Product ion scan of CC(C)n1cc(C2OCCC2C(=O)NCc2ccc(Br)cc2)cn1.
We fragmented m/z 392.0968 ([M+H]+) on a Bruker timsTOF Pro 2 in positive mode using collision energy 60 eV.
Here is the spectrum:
M/Z;Relative intensity
168.965;999
121.076;187
90.047;159
81.045;151
94.065;150
139.087;80
89.039;68
